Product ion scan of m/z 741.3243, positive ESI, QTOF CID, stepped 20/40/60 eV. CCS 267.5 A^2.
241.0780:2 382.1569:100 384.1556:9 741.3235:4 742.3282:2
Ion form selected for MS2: [2M+Na]+. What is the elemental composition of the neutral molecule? C19H25N3O2S.
